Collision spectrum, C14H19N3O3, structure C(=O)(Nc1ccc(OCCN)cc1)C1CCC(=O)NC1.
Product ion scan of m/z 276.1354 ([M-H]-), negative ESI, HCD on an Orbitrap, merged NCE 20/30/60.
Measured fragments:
ProductMz = 276.135; 232.085; 134.024; 118.029; 107.037; 106.029; 78.034
relative abundance = 687; 951; 999; 32; 58; 142; 83
annotation = C14H18N3O3-; C12H12N2O3-; C7H4NO2-; C7H4NO-; C6H5NO-; C6H4NO-; C5H4N-
